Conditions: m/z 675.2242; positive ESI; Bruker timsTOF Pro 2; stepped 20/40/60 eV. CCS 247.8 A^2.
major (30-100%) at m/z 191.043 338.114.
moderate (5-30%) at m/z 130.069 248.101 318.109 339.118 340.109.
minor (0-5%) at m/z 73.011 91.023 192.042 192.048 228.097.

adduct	[2M+H]+
formula	C13H18F3N3O2S
precursor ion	C26H37F6N6O4S2+
fragments	338.114 C13H19F3N3O2S+, 191.043 C7H6F3N2O+, 130.069 C6H12NS+
rdbe	5
smiles	CCn1cc(C(=O)N2CC(C)S(=O)C(C)C2)c(C(F)(F)F)n1
